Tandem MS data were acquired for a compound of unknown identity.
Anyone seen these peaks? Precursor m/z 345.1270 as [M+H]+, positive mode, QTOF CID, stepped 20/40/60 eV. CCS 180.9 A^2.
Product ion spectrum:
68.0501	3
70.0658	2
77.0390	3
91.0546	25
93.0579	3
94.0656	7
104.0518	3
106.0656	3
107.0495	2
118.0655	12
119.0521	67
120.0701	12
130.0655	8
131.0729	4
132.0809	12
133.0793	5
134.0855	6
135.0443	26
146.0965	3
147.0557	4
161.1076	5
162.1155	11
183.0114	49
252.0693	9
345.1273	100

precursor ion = C18H21N2O3S+
formula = C18H20N2O3S
smiles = O=S(=O)(c1ccc2c(c1)CCO2)N1CCC(Nc2ccccc2)C1
